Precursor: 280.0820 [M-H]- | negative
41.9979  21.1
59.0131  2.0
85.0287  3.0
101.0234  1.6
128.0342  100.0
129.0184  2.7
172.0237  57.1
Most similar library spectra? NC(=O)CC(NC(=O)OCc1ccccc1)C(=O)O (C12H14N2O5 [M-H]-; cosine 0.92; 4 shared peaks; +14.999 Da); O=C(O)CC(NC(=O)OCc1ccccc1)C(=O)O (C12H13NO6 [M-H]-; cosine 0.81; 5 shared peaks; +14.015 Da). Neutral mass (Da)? 281.0899. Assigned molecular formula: C13H15NO6. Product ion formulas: 172.0237 C6H6NO5-; 128.0342 C5H6NO3-; 41.9979 CNO-. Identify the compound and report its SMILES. O=C(O)CCC(NC(=O)OCc1ccccc1)C(=O)O. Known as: N-[(Benzyloxy)carbonyl]glutamic acid. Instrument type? Orbitrap ID-X. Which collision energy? NCE 15/20/60 merged.
